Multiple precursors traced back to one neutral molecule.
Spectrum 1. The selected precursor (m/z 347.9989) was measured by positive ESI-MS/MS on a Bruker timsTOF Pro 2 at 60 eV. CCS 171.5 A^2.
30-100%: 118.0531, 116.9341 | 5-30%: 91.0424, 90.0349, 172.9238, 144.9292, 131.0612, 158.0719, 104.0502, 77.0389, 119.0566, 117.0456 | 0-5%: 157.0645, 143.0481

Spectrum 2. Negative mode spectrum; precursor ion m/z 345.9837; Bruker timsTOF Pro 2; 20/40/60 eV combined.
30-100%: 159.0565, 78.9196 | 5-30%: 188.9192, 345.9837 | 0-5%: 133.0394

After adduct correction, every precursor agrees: 346.9916 from 347.9989 as [M+H]+, 346.9910 from 345.9837 as [M-H]-.
1. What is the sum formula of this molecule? C14H10BrN3O3
2. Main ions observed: from the [M+H]+ precursor, 144.9292 C4H2BrO+; 118.0531 C7H6N2+; 116.9341 C3H2Br+; 91.0424 C6H5N+; 90.0349 C6H4N+
3. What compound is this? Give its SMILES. CC(=O)Nc1ccccc1-c1noc(-c2coc(Br)c2)n1
